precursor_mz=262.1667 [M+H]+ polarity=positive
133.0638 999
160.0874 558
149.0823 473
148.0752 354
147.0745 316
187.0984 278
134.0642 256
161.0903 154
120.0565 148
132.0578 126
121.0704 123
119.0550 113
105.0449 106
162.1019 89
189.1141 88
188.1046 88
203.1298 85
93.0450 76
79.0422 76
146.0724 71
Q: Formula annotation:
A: C13H19N5O
Q: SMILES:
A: CNC(=O)C(Nc1ccnc2c1cnn2C)C(C)C
Q: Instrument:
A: Bruker timsTOF Pro 2
Q: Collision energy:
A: 60 eV
Q: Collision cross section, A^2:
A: 162.7
